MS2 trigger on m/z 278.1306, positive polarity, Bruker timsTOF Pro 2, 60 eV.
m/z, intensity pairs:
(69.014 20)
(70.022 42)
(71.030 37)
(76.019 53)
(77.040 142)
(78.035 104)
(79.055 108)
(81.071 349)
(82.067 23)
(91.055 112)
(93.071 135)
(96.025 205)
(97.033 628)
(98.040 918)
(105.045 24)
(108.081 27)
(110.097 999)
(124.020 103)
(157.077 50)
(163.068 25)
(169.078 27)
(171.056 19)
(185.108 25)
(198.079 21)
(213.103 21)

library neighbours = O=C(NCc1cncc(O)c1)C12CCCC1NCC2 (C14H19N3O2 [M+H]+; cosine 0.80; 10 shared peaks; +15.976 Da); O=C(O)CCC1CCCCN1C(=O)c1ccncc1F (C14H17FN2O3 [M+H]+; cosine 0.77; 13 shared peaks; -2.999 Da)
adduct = [M+H]+
formula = C14H16FN3O2
fragments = 110.097 C7H12N+, 98.040 C5H5FN+, 97.033 C5H4FN+, 96.025 C5H3FN+, 81.071 C6H9+
smiles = NC(=O)C1C2CCCC2CN1C(=O)c1ccncc1F
